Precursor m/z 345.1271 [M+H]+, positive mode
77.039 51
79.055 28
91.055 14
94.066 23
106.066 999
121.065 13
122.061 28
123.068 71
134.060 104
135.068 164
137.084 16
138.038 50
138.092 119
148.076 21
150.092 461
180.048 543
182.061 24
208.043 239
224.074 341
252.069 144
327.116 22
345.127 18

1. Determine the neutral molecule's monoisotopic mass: 344.1195
2. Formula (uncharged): C18H20N2O3S
3. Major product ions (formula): 252.069 C12H14NO3S+, 224.074 C11H14NO2S+, 208.043 C10H10NO2S+, 180.048 C9H10NOS+, 150.092 C9H12NO+, 138.092 C8H12NO+, 135.068 C8H9NO+, 106.066 C7H8N+
4. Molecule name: N-(2-methoxy-5-methylphenyl)-2-{[(phenylcarbamoyl)methyl]sulfanyl}acetamide
5. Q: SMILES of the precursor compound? c1ccccc1NC(=O)CSCC(=O)Nc1cc(C)ccc1OC
6. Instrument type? Bruker timsTOF Pro 2
7. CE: stepped 20/40/60 eV
8. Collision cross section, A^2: 188.6
